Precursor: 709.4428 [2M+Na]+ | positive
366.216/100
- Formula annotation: C20H29N3O2
- Instrument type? Bruker timsTOF Pro 2
- Which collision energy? 20 eV
- Collision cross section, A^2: 276.3
